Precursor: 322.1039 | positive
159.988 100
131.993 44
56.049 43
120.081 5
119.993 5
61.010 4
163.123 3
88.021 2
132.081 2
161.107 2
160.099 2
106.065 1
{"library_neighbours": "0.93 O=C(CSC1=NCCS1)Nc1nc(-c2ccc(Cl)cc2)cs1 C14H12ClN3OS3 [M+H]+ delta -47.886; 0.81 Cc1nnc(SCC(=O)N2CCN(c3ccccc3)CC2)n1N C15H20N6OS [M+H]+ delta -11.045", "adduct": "[M+H]+", "formula": "C15H19N3OS2", "fragments": "159.988 C5H6NOS2+; 131.993 C4H6NS2+; 120.081 C8H10N+; 119.993 C3H6NS2+; 61.010 C2H5S+; 56.049 C3H6N+", "groups": "amide; aniline nitrogen; thioether; benzene ring; piperazine", "smiles": "O=C(CSC1=NCCS1)N1CCN(c2ccccc2)CC1", "instrument": "Orbitrap ID-X", "collision_energy": "60% (normalized)"}
